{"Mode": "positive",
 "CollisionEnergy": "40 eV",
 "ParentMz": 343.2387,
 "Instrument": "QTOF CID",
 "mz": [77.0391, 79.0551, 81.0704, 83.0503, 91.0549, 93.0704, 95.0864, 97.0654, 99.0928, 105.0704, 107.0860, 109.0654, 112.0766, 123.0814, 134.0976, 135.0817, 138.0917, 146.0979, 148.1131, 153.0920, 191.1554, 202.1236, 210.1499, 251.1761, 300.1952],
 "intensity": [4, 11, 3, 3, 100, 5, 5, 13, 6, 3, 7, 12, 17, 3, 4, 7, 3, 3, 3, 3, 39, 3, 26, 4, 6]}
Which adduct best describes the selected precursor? [M+H]+
Elemental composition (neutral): C21H30N2O2
Identify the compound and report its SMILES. O=C(C1CC1C1CCOCC1)N1CCCN(Cc2ccccc2)CC1
